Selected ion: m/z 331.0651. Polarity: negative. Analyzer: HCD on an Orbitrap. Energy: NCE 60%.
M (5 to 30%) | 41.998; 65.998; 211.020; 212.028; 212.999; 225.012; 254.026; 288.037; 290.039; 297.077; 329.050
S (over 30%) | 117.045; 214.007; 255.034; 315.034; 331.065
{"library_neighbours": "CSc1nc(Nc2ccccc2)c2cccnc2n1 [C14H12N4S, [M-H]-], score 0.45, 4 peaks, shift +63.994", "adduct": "[M-H]-", "candidate_formulas": "C8H16ClF2N6O2P (-1.6 ppm), C10H13F5N4OS (-1.9 ppm), C18H12N4OS (-2.4 ppm), C18H18ClO2P (-2.8 ppm), C12H23Cl2O4P (+3.8 ppm); 44 CHNOPSFCl formulas within 5 ppm", "formula": "C18H12N4OS", "fragments": "315.034 C17H7N4OS-, 255.034 C12H7N4OS-, 41.998 CNO-", "smiles": "Cc1nn(-c2ccccc2)c2[nH]c(=O)c(C#N)c(-c3cccs3)c12", "name": "3-methyl-6-oxo-1-phenyl-4-(2-thienyl)-6,7-dihydro-1H-pyrazolo[3,4-b]pyridine-5-carbonitrile"}
